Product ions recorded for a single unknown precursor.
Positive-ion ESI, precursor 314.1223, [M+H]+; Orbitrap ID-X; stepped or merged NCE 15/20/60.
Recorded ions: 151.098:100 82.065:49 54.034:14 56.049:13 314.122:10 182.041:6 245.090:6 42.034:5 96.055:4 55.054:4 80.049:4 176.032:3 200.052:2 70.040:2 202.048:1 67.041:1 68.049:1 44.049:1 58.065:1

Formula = C13H14F3N5O
Rdbe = 8
Smiles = c1cc(OC2CN(CCn3nccn3)C2)cc(C(F)(F)F)n1
